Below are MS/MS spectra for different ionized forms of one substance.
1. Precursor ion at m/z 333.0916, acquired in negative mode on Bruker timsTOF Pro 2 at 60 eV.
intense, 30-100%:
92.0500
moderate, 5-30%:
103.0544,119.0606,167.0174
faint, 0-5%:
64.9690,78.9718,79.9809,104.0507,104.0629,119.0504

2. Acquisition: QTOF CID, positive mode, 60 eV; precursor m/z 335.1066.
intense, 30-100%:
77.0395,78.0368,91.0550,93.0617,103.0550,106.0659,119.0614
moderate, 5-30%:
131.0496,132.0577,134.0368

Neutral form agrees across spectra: 334.0989 from 333.0916 as [M-H]-, 334.0993 from 335.1066 as [M+H]+.
Formula: C16H18N2O4S
Fragments: from the [M-H]- precursor, 167.0174 C8H7O2S-; 119.0606 C7H7N2-; 119.0504 C8H7O-; 103.0544 C8H7-; 92.0500 C6H6N-
Smiles: CCc1ccc(S(=O)(=O)NCCc2ccccn2)cc1C(=O)O
